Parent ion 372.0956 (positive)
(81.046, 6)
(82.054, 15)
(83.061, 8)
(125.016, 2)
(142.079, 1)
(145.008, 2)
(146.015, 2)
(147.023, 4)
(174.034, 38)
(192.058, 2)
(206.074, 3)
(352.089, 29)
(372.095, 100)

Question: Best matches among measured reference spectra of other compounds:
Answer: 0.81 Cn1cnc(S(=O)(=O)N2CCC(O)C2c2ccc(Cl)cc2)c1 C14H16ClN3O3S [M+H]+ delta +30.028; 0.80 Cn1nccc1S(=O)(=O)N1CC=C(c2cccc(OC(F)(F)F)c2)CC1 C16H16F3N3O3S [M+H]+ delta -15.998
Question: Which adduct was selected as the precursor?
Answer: [M+H]+
Question: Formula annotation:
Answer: C16H19ClFN3O2S
Question: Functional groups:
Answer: sulfonamide, benzene ring, piperidine, imidazole, aryl chloride
Question: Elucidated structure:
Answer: Cn1cnc(S(=O)(=O)N2CCC(F)(Cc3ccc(Cl)cc3)CC2)c1
Question: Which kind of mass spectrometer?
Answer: Bruker timsTOF Pro 2
Question: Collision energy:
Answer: stepped 20/40/60 eV
Question: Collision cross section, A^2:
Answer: 178.2
